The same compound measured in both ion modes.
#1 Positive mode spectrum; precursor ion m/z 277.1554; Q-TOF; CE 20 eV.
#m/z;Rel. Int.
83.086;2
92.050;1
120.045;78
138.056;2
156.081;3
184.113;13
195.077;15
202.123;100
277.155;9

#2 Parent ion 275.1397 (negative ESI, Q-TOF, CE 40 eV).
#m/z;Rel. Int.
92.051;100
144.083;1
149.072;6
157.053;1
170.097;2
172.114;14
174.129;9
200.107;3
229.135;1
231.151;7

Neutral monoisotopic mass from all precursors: 276.1481 from 277.1554 as [M+H]+, 276.1470 from 275.1397 as [M-H]-.
1. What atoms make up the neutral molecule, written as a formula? C15H20N2O3
2. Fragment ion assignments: from the [M-H]- precursor, 231.151 C14H19N2O-; 174.129 C12H16N-; 172.114 C12H14N-; 149.072 C8H9N2O-; 92.051 C6H6N-
3. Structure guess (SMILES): C1CCCC(Nc2ccccc2C(=O)NCC(=O)O)C1
4. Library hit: 2-{[2-(cyclohexylamino)phenyl]formamido}acetic acid
